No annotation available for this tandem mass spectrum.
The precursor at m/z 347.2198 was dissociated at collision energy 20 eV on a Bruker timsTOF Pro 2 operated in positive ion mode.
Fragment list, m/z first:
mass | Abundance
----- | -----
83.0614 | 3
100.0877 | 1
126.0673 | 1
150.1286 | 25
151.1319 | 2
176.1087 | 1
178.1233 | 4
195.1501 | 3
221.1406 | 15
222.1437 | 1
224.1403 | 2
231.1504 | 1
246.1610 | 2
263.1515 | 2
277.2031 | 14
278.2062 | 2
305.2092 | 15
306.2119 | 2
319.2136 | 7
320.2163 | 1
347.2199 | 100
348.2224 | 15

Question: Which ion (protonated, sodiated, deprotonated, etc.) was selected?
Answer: [M+H]+
Question: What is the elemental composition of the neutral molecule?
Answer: C17H26N6O2
Question: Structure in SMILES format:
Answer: CC(=O)N(C)CCc1noc(C2CCc3nnn(CC(C)C)c3C2)n1
